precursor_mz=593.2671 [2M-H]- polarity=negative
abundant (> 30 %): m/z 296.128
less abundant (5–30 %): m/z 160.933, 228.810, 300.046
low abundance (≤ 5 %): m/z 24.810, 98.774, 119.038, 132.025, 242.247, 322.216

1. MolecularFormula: C15H20FNO4
2. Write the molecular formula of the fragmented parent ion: C30H39F2N2O8-
3. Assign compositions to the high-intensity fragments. 132.025 C8H3FN-
4. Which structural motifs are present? carboxylic acid, amide, methoxy, benzene ring, aryl fluoride
5. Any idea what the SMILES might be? COc1ccc(C(=O)N(CC(=O)O)CC(C)(C)C)c(F)c1
6. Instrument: Bruker timsTOF Pro 2
7. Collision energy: 40 eV
8. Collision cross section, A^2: 285.9
